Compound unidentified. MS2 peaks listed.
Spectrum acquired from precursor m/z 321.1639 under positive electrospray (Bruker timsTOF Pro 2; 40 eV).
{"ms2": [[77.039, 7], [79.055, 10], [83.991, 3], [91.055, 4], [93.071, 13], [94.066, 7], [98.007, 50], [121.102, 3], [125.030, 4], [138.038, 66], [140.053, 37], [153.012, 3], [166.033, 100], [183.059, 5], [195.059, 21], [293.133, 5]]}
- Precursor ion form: [M+H]+
- Composition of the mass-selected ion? C17H25N2O2S+
- Product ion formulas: 195.059 C9H11N2OS+; 166.033 C8H8NOS+; 140.053 C7H10NS+; 138.038 C7H8NS+; 98.007 C4H4NS+
- Which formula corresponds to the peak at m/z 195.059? C9H11N2OS+
- Which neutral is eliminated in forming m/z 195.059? C8H14O
- Which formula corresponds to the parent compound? C17H24N2O2S
- SMILES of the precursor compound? O=C(NCCC1CCC2(CCC2)O1)c1cnc(CC2CC2)s1
